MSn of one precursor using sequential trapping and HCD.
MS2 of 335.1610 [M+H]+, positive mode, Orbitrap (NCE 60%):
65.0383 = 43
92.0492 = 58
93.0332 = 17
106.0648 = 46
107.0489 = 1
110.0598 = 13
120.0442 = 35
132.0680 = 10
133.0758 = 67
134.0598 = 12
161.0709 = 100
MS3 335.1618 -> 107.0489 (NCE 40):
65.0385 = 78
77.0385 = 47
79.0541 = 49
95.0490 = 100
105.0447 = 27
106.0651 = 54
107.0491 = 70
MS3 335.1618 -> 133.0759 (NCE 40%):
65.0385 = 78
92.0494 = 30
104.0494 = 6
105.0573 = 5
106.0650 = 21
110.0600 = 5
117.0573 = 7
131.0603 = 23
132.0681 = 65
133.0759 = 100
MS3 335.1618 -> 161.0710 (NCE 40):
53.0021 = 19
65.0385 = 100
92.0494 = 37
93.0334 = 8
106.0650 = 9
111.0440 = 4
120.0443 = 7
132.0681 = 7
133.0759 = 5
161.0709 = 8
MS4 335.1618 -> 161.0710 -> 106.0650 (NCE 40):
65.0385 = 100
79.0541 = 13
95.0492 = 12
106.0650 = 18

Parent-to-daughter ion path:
C18H19N6O+ -(C10H10N4O)-> C8H9N2+
C18H19N6O+ -(C9H10N4)-> C9H9N2O+ -(C2HNO)-> C7H8N+
Formula: C18H18N6O
Smiles: Cc1ncc(C(=O)Nc2ccc(Cn3cncn3)cc2)c(C2CC2)n1
